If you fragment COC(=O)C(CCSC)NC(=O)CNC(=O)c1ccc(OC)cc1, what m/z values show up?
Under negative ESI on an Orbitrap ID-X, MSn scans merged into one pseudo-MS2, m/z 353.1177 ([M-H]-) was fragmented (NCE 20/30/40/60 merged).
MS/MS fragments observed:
<peak mz="41.9981" i="100.0"/>
<peak mz="46.9956" i="30.2"/>
<peak mz="67.0298" i="4.9"/>
<peak mz="92.0264" i="3.9"/>
<peak mz="102.0344" i="14.7"/>
<peak mz="117.0216" i="4.3"/>
<peak mz="132.0448" i="3.6"/>
<peak mz="150.0550" i="89.3"/>
<peak mz="158.0268" i="4.8"/>
<peak mz="170.0268" i="14.5"/>
<peak mz="229.0967" i="11.3"/>
<peak mz="277.0997" i="51.2"/>
<peak mz="278.0836" i="3.9"/>
<peak mz="321.0892" i="14.4"/>
<peak mz="353.1157" i="5.4"/>
